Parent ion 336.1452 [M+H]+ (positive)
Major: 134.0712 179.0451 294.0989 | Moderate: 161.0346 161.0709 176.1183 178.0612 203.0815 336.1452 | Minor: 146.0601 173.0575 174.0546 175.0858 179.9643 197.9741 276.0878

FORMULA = C18H17N5O2
FRAGMENTS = 294.0989 C15H12N5O2+, 178.0612 C8H8N3O2+, 176.1183 C10H14N3+, 161.0346 C8H5N2O2+, 134.0712 C7H8N3+
SMILES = CC(C)n1ncc2ccc(NC(=O)c3cc(-c4ccco4)[nH]n3)cc21
INSTRUMENT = Orbitrap ID-X
COLLISION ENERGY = NCE 30%
